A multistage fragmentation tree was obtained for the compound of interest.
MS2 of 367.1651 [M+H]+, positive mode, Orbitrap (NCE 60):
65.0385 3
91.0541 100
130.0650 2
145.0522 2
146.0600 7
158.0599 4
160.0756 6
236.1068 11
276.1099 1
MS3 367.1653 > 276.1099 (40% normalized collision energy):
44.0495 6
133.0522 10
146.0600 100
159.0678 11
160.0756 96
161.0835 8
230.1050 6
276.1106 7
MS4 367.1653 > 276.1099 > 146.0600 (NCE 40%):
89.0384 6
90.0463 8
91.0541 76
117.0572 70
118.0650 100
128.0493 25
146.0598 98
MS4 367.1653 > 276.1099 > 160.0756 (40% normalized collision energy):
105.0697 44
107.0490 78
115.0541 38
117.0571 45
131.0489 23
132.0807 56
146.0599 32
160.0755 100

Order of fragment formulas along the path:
C21H23N2O4+ -(C7H7)-> C14H16N2O4+ -(C5H8NO3)-> C9H8NO+
C21H23N2O4+ -(C7H7)-> C14H16N2O4+ -(C4H6NO3)-> C10H10NO+
Q: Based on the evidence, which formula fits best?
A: C21H22N2O4
Q: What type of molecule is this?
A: Carboxylic acids and derivatives / Amino acids, peptides, and analogues
Q: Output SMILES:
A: O=C(CCn1ccc2ccc(OCc3ccccc3)cc21)NC(C)C(=O)O
